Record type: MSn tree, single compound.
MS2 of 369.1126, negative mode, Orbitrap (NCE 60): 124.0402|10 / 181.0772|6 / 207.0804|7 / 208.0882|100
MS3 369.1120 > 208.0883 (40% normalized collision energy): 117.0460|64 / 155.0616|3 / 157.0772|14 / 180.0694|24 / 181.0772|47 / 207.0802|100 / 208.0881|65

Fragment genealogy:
C19H18ClN4O2- -(C6H8ClNO2)-> C13H10N3-
Adduct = [M+Cl]-
Formula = C19H18N4O2
Smiles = c1ccc2c(c1)ncn2-c1ccc(NC(=O)CNC(=O)C2CC2)cc1
